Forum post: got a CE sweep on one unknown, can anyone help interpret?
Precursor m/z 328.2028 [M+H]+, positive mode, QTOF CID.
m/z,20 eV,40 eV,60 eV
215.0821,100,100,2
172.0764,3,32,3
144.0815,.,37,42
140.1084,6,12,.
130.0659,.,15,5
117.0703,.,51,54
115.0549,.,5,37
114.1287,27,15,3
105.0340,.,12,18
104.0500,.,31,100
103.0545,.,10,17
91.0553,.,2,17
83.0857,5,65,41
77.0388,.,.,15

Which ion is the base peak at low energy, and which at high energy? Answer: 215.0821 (C12H11N2O2+) and 104.0500 (C7H6N+), respectively.
{"formula": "C19H25N3O2", "smiles": "CN(C(=O)NCCc1coc(-c2ccccc2)n1)C1CCCCC1"}
